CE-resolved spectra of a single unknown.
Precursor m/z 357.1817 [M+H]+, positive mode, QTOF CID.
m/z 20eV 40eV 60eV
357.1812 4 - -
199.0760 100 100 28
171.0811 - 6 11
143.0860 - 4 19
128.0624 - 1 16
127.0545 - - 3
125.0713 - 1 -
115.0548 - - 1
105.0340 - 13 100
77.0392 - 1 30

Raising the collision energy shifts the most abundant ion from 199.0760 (C13H11O2+) to 105.0340 (C7H5O+).
formula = C20H24N2O4
smiles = COCC(=O)N1CCN(C(=O)c2c(-c3ccccc3)oc(C)c2C)CC1
name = 1-[4-(4,5-dimethyl-2-phenylfuran-3-carbonyl)piperazin-1-yl]-2-methoxyethan-1-one
